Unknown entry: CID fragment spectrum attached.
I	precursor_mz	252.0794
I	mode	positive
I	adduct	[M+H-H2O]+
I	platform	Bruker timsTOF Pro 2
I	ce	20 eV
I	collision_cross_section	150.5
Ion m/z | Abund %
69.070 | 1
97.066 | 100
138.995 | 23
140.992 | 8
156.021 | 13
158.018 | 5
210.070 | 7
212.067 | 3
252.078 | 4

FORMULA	C13H16ClNO3
SMILES	c1ccc(Cl)c(C(=O)NC(C)(CC)CC(=O)O)c1
